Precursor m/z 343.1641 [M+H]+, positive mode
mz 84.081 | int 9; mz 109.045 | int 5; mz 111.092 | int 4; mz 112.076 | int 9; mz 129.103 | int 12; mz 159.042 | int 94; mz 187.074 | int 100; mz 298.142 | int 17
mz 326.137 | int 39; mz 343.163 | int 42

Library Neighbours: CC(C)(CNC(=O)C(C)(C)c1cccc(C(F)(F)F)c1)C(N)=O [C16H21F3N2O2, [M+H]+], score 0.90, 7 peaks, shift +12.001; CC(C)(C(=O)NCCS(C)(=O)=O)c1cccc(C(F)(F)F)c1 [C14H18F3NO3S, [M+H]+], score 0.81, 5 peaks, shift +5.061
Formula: C17H21F3N2O2
Groups: amide; benzene ring; piperidine; trifluoromethyl
Smiles: CC(C)(C(=O)N1CCCC(C(N)=O)C1)c1cccc(C(F)(F)F)c1
Name: 1-{2-methyl-2-[3-(trifluoromethyl)phenyl]propanoyl}piperidine-3-carboxamide
Instrument: Bruker timsTOF Pro 2
Collision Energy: stepped 20/40/60 eV
